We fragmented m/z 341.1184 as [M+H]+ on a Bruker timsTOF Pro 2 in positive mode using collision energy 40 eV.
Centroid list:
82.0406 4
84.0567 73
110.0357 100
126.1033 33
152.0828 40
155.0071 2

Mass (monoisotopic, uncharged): 340.1102
What's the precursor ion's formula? C15H19ClFN4O2+
Propose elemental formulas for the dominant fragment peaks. 126.1033 C6H12N3+, 84.0567 C3H6N3+
What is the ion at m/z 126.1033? C6H12N3+
Proposed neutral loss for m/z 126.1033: C9H7ClFNO2
Formula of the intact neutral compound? C15H18ClFN4O2
Rings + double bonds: 8
What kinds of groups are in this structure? alcohol; urea; benzene ring; pyrazole; aryl fluoride; aryl chloride
SMILES: CCCn1nccc1NC(=O)NC(CO)c1ccc(Cl)c(F)c1
